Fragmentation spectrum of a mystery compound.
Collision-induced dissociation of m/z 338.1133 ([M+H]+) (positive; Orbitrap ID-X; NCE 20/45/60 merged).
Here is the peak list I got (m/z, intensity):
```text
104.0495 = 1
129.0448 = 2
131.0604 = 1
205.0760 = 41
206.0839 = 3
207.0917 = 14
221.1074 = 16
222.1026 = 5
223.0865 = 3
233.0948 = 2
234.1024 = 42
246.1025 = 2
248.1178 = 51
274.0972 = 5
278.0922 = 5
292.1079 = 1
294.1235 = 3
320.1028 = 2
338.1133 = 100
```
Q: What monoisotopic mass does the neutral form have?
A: 337.1063
Q: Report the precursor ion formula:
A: C18H16N3O4+
Q: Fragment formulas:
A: 278.0922 C16H12N3O2+; 274.0972 C17H12N3O+; 248.1178 C16H14N3+; 234.1024 C15H12N3+; 222.1026 C14H12N3+; 207.0917 C14H11N2+; 205.0760 C14H9N2+
Q: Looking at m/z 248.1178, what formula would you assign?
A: C16H14N3+
Q: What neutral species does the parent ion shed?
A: C2H4O2 (acetic acid) to 278.0922
Q: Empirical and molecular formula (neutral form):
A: C18H15N3O4
Q: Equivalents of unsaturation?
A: 13
Q: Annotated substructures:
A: carboxylic acid; benzene ring; pyrimidine
Q: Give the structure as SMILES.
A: O=C(O)CC(Nc1nc(-c2ccccc2)nc2ccccc12)C(=O)O
